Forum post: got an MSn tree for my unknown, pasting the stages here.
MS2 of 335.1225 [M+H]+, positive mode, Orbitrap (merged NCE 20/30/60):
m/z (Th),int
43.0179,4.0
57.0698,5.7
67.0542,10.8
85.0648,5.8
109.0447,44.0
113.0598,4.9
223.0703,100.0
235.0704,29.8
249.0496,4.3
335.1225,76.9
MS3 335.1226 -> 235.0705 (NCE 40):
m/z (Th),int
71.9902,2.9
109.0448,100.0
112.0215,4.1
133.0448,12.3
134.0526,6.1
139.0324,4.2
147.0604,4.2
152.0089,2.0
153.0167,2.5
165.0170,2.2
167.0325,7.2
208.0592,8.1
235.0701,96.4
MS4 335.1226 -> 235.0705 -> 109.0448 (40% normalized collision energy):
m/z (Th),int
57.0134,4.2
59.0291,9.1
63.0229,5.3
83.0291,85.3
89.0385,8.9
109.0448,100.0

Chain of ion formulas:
C17H20FN2O2S+ -(C5H8O2)-> C12H12FN2S+ -(C5H6N2S)-> C7H6F+
FORMULA	C17H19FN2O2S
SMILES	Cc1nc(NC(=O)C2CCCOC2)sc1Cc1ccc(F)cc1
